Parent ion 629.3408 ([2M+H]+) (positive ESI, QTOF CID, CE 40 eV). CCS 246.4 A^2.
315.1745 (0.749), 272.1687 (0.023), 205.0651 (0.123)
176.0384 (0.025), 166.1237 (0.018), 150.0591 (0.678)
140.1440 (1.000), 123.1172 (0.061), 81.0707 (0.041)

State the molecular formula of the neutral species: C15H26N2O3S. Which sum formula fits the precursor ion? C30H53N4O6S2+. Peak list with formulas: 150.0591 C5H12NO2S+, 140.1440 C9H18N+, 123.1172 C9H15+. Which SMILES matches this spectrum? O=S1(=O)CCCC1CNC(=O)NC1CC1C1CCCCC1. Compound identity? 3-(2-cyclohexylcyclopropyl)-1-[(1,1-dioxo-1lambda6-thiolan-2-yl)methyl]urea.
